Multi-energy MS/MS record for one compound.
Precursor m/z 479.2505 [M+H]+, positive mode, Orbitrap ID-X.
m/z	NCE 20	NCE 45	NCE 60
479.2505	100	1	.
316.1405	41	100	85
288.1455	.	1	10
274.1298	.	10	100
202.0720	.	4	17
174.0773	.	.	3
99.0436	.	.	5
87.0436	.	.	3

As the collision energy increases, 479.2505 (C24H31N8O3+) gives way to 274.1298 (C13H16N5O2+) as the dominant ion.
FRAGMENTS	316.1405 C15H18N5O3+, 274.1298 C13H16N5O2+, 202.0720 C9H8N5O+
FORMULA	C24H30N8O3
SMILES	O=C(CCc1nnc2ccc(N3CCC4(CC3)OCCO4)nn12)N1CCN(c2ccccn2)CC1
